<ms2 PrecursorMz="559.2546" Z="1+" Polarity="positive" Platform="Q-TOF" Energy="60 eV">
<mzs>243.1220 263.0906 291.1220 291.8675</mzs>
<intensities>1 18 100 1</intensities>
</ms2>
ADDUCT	[2M+Na]+
NEUTRAL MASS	268.1324
PRECURSOR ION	C30H32N8NaO2+
FRAGMENTS	291.1220 C15H16N4NaO+; 263.0906 C13H12N4NaO+
FORMULA	C15H16N4O
RDBE	10
GROUPS	amide, benzene ring, pyrrolidine
SMILES	O=C(CCc1nnc[nH]1)N1C2CCC1c1ccccc12
